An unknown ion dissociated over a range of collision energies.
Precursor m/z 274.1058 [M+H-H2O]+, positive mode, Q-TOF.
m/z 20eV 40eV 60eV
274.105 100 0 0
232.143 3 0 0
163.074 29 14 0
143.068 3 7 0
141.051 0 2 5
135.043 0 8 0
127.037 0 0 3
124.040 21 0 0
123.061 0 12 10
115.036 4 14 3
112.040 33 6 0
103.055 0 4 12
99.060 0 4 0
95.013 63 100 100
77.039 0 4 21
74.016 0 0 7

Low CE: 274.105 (C13H15F3NO2+) most intense. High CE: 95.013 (C5H3O2+) most intense.
Fragments	163.074 C8H10F3+; 124.040 C6H6NO2+; 115.036 C6H5F2+; 112.040 C5H6NO2+; 95.013 C5H3O2+; 77.039 C6H5+
Formula	C13H16F3NO3
Smiles	OC1(CNC(=O)c2ccco2)CCCC(C(F)(F)F)C1
